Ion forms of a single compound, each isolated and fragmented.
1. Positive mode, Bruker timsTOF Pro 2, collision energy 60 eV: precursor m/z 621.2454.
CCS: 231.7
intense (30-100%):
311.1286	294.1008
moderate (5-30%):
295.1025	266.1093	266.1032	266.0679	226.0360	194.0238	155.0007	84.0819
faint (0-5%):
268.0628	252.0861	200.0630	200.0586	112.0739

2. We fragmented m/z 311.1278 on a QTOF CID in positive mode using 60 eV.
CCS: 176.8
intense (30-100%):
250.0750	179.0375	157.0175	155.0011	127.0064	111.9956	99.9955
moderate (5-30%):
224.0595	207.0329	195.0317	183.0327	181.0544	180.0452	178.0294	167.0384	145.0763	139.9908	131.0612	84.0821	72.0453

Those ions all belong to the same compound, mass 310.1191 from 621.2454 as [2M+H]+, 310.1205 from 311.1278 as [M+H]+.
Elemental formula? C14H19ClN4O2
What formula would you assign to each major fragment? from the [2M+H]+ precursor, 294.1008 C14H17ClN3O2+; 155.0007 C6H4ClN2O+; 112.0739 C6H10NO+; 84.0819 C5H10N+
Compound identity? 5-chloro-N,N-dimethyl-6-[(2-methyl-6-oxopiperidin-3-yl)amino]pyridine-3-carboxamide
Translate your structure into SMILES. CC1NC(=O)CCC1Nc1ncc(C(=O)N(C)C)cc1Cl
